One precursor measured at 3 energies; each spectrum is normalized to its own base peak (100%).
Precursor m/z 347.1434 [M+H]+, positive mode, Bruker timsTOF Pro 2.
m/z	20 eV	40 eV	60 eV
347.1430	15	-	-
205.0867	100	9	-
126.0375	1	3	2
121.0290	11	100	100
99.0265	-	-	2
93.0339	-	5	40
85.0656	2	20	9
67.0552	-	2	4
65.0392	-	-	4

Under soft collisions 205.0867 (C12H13O3+) leads; under hard collisions 121.0290 (C7H5O2+) leads.
FRAGMENTS: 205.0867 C12H13O3+, 121.0290 C7H5O2+, 93.0339 C6H5O+, 85.0656 C5H9O+
FORMULA: C18H22N2O3S
SMILES: CCc1cnc(CNC(=O)c2ccc(OCC3CCCO3)cc2)s1
